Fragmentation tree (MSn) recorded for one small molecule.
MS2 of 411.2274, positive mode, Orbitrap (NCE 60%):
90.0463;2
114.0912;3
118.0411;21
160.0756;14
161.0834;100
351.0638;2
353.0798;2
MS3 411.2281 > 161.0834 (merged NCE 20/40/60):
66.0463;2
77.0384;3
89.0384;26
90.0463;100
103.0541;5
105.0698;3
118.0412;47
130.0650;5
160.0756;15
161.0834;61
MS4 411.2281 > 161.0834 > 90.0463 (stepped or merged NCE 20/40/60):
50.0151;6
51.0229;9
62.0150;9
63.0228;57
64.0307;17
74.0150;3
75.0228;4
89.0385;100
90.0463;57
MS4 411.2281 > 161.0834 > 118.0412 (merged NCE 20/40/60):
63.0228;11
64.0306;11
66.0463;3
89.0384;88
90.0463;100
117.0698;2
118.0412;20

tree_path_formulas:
C24H31N2O4+ -(C14H20NO3)-> C10H11NO+ -(C3H5NO)-> C7H6+
C24H31N2O4+ -(C14H20NO3)-> C10H11NO+ -(C2H5N)-> C8H6O+
adduct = [M+H]+
formula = C24H30N2O4
smiles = CC1(C)Cc2cccc(OCc3ccc(C(=O)NCCN4CCOCC4)cc3)c2O1
